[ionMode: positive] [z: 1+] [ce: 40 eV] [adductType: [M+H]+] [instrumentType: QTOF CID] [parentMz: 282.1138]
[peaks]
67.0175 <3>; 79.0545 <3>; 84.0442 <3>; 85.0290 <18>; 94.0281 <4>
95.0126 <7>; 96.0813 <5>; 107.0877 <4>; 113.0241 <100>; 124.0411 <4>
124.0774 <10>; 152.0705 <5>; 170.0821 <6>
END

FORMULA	C14H16FNO4
GROUPS	carboxylic acid, amide, benzene ring, aryl fluoride
SMILES	CC(CNC(=O)C1CC1C(=O)O)Oc1ccccc1F
